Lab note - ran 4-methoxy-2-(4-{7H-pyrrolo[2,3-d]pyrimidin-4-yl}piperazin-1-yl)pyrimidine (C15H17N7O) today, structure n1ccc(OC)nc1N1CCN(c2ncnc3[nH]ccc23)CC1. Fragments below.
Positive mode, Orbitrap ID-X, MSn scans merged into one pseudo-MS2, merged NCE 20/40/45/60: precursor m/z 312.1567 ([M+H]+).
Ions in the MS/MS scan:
312.157 100 C15H18N7O+
161.082 81 C8H9N4+
152.082 35 C7H10N3O+
118.040 29 C6H4N3+
178.097 26 C9H12N3O+
187.098 9 C10H11N4+
44.049 7 C2H6N+
95.060 6
109.040 4 C5H5N2O+
96.044 4
64.018 4 C4H2N+
93.045 3 C5H5N2+
83.060 3 C4H7N2+
136.051 3 C6H6N3O+
134.071 3 C7H8N3+
124.087 2 C6H10N3+
